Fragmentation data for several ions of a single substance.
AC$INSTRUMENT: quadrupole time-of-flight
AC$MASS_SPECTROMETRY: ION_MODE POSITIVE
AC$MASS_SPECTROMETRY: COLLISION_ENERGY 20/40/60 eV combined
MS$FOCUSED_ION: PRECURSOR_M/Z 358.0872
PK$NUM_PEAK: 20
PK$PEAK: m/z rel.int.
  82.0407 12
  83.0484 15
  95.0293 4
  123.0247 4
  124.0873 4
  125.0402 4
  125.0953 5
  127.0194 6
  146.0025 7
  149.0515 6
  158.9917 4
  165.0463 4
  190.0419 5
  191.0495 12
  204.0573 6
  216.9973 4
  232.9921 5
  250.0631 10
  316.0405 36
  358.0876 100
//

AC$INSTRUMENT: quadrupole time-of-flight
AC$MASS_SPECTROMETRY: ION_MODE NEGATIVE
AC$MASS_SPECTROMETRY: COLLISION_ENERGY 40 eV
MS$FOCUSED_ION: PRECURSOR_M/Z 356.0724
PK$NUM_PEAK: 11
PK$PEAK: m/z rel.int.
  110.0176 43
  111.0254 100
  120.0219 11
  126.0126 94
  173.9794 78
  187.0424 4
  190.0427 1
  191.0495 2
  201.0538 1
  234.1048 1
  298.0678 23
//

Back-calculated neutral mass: 357.0799 from 358.0872 as [M+H]+; 357.0797 from 356.0724 as [M-H]-.
1. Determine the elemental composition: C14H16FN3O5S
2. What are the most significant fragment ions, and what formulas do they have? from the [M-H]- precursor, 298.0678 C12H13FN3O3S-, 126.0126 C4H4N3S-, 111.0254 C6H4FO-
3. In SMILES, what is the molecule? CC(C)n1ccc(NS(=O)(=O)c2ccc(OCC(=O)O)c(F)c2)n1
